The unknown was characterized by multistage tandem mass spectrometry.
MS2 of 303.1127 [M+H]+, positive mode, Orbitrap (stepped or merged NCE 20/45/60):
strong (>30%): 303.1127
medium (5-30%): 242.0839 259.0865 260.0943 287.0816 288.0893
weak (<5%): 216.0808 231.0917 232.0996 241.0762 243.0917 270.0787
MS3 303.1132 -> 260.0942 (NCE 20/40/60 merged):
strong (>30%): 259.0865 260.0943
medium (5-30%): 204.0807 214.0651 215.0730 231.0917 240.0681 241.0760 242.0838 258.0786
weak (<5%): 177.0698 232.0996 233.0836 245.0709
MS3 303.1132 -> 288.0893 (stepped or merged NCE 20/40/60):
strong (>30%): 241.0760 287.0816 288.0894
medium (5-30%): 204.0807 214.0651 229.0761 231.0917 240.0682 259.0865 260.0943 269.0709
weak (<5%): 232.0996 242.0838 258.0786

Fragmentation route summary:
C19H15N2O2+ -(C2H3O)-> C17H12N2O+
C19H15N2O2+ -(CH3)-> C18H12N2O2+
1. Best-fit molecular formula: C19H14N2O2
2. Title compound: 4-(2-furyl)-2-methoxy-5,6-dihydrobenzo[h]quinoline-3-carbonitrile
3. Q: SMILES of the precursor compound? COc1nc2c(c(-c3ccco3)c1C#N)CCc1ccccc1-2
